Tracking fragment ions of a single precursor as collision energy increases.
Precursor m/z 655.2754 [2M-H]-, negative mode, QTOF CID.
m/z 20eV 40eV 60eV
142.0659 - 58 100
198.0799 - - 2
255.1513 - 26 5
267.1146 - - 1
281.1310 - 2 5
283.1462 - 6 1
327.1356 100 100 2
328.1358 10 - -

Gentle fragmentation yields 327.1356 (C18H19N2O4-) as the main ion, while stronger fragmentation makes 142.0659 (C10H8N-) the main ion.
fragments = 327.1356 C18H19N2O4-, 255.1513 C16H19N2O-, 142.0659 C10H8N-
formula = C18H20N2O4
smiles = Cc1cc(C(=O)N(CC(=O)O)C2CCOCC2)c2ccccc2n1
